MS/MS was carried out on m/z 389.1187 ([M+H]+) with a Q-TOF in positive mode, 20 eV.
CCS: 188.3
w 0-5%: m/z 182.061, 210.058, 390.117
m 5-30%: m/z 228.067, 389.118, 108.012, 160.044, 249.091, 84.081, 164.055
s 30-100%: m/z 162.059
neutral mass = 388.1104
precursor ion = C16H22FN2O6S+
fragments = 249.091 C9H17N2O4S+, 228.067 C10H11FNO4+, 162.059 C6H12NO2S+, 108.012 C2H6NO2S+, 84.081 C5H10N+
diagnostic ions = 84.081 = tetrahydropyridinium (piperidine type)
formula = C16H21FN2O6S
rdbe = 7
groups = carboxylic acid; amide; sulfonamide; benzene ring; piperidine; aryl fluoride
smiles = CS(=O)(=O)N1CCC(N(CC(=O)O)C(=O)COc2ccccc2F)CC1
